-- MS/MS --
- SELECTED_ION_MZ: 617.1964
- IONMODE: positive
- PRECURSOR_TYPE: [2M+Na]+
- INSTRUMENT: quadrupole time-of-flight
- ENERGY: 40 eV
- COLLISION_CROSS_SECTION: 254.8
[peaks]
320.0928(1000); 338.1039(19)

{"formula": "C14H19NO4S", "precursor_ion": "C28H38N2NaO8S2+"}
